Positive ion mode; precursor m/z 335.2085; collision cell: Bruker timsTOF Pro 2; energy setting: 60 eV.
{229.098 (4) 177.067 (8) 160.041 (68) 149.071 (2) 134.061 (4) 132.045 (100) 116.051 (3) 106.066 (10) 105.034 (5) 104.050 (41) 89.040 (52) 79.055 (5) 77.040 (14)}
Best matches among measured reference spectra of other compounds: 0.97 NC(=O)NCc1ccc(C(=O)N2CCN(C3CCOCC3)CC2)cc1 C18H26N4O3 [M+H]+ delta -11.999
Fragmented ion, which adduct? [M+H]+
Top-ranked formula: C17H26N4O3
Which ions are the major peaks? 160.041 C9H6NO2+, 132.045 C8H6NO+, 89.040 C7H5+
Which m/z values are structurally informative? 105.034 = benzoyl, 77.040 = phenyl
Structure, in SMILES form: CC(C)(O)CN1CCN(C(=O)c2ccc(CNC(N)=O)cc2)CC1
